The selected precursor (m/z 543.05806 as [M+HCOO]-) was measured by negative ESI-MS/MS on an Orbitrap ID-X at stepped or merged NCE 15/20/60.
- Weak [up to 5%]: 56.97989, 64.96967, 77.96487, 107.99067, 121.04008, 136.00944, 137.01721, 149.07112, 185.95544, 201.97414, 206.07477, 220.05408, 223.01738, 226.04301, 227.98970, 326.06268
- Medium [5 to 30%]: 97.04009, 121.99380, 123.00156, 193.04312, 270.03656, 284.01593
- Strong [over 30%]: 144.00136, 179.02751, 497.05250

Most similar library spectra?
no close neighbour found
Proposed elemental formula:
C20H20ClFN4O4S2
Total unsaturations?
12
Candidate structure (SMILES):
CCc1nc(-c2csc(S(=O)(=O)N3CCCC(C(=O)Nc4ccc(F)c(Cl)c4)C3)c2)no1
